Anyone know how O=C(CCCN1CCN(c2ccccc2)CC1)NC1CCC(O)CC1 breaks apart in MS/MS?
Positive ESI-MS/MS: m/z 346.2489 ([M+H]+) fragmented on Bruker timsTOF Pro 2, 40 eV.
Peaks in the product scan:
           #           mz           RA   annotation
---------------------------------------------------
           1      81.0703         0.08        C6H9+
           2      86.0604         1.00      C4H8NO+
           3     112.0763         0.10     C6H10NO+
           4     160.1000         0.05    C10H12N2+
           5     184.1338         0.46   C10H18NO2+
           6     231.1488         0.05   C14H19N2O+
Ion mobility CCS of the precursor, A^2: 196.1
